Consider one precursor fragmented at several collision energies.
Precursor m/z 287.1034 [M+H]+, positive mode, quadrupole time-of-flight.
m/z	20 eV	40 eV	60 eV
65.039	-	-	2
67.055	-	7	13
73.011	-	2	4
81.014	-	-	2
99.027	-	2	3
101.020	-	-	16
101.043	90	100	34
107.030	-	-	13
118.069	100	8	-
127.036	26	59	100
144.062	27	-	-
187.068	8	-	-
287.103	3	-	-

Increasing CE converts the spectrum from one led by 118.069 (C5H12NS+) to one led by 127.036 (C7H5F2+).
Which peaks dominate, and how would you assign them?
144.062 C7H8F2N+, 127.036 C7H5F2+, 118.069 C5H12NS+, 101.043 C5H9S+, 67.055 C5H7+
What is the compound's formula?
C13H16F2N2OS
Predicted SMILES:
O=C(NCc1cc(F)ccc1F)NC1CCSCC1
